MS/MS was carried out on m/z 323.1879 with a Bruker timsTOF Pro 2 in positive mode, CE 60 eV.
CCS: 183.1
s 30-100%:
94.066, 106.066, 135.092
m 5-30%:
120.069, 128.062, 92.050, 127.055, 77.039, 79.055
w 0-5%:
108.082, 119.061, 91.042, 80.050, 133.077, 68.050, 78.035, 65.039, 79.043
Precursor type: [M+H]+
Neutral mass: 322.1794
Annotated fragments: 135.092 C8H11N2+, 128.062 C10H8+, 127.055 C10H7+, 120.069 C7H8N2+, 106.066 C7H8N+, 94.066 C6H8N+, 92.050 C6H6N+, 77.039 C6H5+
Determine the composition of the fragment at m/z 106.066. C7H8N+
Any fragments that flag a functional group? 77.039 = phenyl
So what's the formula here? C19H22N4O
Best-matching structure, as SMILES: C1c2ccccc2C2C1C2NC(=O)NCc1cccc(N(C)C)n1
